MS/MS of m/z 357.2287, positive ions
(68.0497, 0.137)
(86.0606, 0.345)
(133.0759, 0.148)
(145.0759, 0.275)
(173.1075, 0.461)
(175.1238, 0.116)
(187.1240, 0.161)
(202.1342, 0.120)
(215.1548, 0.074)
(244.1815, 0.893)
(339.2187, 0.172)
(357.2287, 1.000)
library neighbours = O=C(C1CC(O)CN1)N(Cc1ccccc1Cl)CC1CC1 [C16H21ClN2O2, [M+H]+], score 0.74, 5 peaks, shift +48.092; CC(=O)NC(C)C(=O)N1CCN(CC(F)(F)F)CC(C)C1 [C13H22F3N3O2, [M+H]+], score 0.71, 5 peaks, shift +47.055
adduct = [M+H]+
candidate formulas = C11H30FN8O2P (+0.2 ppm), C20H28N4O2 (+0.6 ppm), C14H34Cl2N6 (-2.2 ppm), C14H30F2N4O4 (-5.9 ppm), C17H32N4O2S (-8.9 ppm); 33 CHNOPSFCl formulas within 10 ppm
formula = C20H28N4O2
fragments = 339.2187 C20H27N4O+; 244.1815 C15H22N3+; 187.1240 C12H15N2+; 173.1075 C11H13N2+; 145.0759 C9H9N2+; 133.0759 C8H9N2+; 86.0606 C4H8NO+; 68.0497 C4H6N+
smiles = CC(C)n1c(C2CCCN(C(=O)C3CC(O)CN3)C2)nc2ccccc21
instrument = Bruker timsTOF Pro 2
collision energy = stepped 20/40/60 eV
ccs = 184.7
